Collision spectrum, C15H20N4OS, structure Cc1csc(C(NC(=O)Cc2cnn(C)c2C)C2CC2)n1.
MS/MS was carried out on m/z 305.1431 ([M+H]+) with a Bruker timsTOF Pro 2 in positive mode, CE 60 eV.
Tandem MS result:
productMz = { 137.0298, 150.0376, 112.0221, 152.0533, 109.0766, 113.0294, 136.0222, 118.0656, 119.0730, 72.0035, 78.0347, 80.0502 };
i = { 100, 48, 20, 17, 15, 14, 9, 8, 5, 5, 4, 4 };
ion = ["C7H7NS+", "C8H8NS+", "C5H6NS+", "C8H10NS+", "C6H9N2+", "C5H7NS+", "C7H6NS+", "", "", "", "C5H4N+", "C5H6N+"]
Ion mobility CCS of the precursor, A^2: 172.0
